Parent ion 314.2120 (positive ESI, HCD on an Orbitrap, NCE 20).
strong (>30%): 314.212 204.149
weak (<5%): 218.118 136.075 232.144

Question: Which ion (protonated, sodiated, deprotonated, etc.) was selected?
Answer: [M+H]+
Question: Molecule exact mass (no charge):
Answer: 313.2042
Question: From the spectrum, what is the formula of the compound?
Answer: C20H27NO2
Question: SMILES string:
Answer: COc1ccc(C2CC(=O)C=C(NC3CCCCCC3)C2)cc1
